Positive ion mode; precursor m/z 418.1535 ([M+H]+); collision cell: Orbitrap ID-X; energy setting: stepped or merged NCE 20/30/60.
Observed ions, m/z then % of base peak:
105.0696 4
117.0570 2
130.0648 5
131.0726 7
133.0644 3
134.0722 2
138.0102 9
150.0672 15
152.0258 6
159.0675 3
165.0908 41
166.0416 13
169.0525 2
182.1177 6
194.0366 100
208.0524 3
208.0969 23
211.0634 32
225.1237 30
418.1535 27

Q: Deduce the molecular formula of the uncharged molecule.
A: C21H24ClN3O4
Q: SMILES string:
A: COc1ccc(CCNC(=O)NC2CC(=O)N(c3ccc(Cl)cc3)C2)cc1OC
